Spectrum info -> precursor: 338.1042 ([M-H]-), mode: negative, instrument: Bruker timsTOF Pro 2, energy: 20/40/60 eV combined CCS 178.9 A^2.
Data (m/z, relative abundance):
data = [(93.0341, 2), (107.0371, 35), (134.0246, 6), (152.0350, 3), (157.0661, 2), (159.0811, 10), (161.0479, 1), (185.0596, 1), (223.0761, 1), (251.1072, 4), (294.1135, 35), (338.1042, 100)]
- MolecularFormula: C19H17NO5
- What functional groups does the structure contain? carboxylic acid; amide; phenol; benzene ring
- Top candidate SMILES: O=C(O)c1cc(NC(=O)C2CC23CCOc2ccccc23)ccc1O
